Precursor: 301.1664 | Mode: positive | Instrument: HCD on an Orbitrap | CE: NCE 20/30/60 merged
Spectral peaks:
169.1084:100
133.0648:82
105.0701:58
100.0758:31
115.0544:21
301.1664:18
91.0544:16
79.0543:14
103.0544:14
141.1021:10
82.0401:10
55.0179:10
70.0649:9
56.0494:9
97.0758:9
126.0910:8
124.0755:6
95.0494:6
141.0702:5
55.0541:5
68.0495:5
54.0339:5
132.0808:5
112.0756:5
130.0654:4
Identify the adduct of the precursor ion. [M+H]+
Candidate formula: C16H20N4O2
Enter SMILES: OC1c2ccccc2CC1n1cc(CN2CCOCC2)nn1
